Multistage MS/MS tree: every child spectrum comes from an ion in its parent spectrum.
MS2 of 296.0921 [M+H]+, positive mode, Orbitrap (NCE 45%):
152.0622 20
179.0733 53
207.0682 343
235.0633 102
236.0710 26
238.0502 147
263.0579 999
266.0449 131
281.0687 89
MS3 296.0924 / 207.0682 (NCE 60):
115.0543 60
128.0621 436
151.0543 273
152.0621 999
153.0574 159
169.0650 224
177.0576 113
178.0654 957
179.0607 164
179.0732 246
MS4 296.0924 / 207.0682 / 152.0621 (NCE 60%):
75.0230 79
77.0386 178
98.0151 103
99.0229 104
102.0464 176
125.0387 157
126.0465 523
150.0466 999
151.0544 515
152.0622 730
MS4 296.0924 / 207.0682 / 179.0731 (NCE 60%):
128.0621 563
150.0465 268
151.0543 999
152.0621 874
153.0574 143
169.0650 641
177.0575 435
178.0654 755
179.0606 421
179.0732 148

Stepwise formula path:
C17H14NO4+, minus C3H5O3 gives C14H9NO+, minus C2HNO gives C12H8+
C17H14NO4+, minus C3H5O3 gives C14H9NO+, minus CO gives C13H9N+
Which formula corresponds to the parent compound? C17H13NO4
NP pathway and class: Alkaloids > Tyrosine alkaloids
State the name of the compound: Piperolactam D
Canonical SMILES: COc1c(OC)c(O)c2c3c(cc4ccccc42)NC(=O)c13
